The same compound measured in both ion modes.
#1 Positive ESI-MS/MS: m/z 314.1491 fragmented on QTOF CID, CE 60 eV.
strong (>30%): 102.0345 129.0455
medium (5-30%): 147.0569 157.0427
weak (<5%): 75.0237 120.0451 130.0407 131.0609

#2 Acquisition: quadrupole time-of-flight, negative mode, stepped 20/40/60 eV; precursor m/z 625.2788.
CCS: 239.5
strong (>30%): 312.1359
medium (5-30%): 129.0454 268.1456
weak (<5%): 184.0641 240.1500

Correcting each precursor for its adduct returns 313.1418 from 314.1491 as [M+H]+, 313.1430 from 625.2788 as [2M-H]-.
{"formula": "C17H19N3O3", "fragments": "from the [M+H]+ precursor, 131.0609 C8H7N2+; 129.0455 C8H5N2+", "smiles": "O=C(O)CCC1CCCN(C(=O)c2ccc3nccnc3c2)C1"}
